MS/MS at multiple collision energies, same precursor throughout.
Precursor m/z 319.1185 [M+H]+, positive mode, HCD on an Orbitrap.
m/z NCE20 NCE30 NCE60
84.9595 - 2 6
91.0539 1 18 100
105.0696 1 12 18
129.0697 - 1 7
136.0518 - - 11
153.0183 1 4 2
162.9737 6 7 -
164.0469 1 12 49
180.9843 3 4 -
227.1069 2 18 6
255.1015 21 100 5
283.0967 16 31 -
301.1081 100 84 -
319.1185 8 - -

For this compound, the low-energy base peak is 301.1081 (C17H17O5+) and the high-energy base peak is 91.0539 (C7H7+).
FORMULA: C17H18O6
SMILES: O=c1cc(CCc2ccccc2)oc2c1C(O)C(O)C(O)C2O
NAME: Agarotetrol
MAIN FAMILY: Thymelaeaceae
